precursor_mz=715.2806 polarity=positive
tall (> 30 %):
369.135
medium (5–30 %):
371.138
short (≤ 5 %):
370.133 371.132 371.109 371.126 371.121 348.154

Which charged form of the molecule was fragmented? [2M+Na]+. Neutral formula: C17H22N4O2S. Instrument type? Bruker timsTOF Pro 2. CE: 20 eV. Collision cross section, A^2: 246.5.
